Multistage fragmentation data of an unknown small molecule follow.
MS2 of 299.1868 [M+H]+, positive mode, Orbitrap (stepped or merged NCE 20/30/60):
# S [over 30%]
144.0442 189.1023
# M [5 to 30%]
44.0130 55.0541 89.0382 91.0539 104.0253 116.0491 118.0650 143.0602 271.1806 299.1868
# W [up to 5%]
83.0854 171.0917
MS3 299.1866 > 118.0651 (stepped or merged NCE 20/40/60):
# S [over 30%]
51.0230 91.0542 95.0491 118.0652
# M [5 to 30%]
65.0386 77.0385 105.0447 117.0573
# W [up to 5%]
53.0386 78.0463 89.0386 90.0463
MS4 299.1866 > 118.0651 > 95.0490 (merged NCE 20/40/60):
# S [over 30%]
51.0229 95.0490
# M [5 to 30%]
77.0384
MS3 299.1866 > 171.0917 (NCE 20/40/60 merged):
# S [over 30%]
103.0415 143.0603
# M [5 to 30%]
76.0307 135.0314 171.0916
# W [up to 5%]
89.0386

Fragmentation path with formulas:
C17H23N4O+ -(C9H15N3O)-> C8H8N+
1. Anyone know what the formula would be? C17H22N4O
2. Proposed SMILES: CCN(C(=O)c1ccc(-n2ccnn2)cc1)C1CCCCC1
